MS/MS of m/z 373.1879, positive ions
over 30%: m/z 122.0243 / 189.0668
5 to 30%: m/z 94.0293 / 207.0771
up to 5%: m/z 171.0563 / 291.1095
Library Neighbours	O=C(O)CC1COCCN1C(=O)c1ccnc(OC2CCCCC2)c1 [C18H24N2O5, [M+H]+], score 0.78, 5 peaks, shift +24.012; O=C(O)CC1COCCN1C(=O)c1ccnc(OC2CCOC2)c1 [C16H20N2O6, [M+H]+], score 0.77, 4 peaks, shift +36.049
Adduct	[M+H]+
Candidate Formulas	C15H31F2N2O2PS (-1.5 ppm), C19H24N4O4 (+2.3 ppm), C16H30F2O5S (+6.5 ppm), C18H29ClF4O (-9.9 ppm); 70 CHNOPSFCl formulas within 10 ppm
Formula	C19H24N4O4
Fragments	207.0771 C10H11N2O3+, 189.0668 C10H9N2O2+, 122.0243 C6H4NO2+
Groups	amide, alcohol, pyridine, pyrrolidine
Smiles	Cc1nnc(C2CC(O)CN2C(=O)c2ccnc(OC3CCCCC3)c2)o1
Instrument	Bruker timsTOF Pro 2
Collision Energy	40 eV
Ccs	190.7
